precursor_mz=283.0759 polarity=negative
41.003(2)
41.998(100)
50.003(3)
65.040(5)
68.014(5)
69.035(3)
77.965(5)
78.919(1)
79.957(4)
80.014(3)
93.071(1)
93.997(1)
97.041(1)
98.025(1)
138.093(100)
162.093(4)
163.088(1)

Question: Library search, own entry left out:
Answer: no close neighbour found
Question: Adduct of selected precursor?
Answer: [M-H]-
Question: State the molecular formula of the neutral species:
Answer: C12H16N2O4S
Question: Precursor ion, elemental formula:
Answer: C12H15N2O4S-
Question: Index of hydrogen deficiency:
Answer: 6
Question: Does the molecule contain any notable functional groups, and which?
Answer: amide; sulfonamide
Question: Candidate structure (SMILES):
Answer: O=C(NS(=O)(=O)Cc1ccon1)C1CC2CCC1C2
Question: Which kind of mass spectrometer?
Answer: Orbitrap ID-X
Question: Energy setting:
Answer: 60% (normalized)
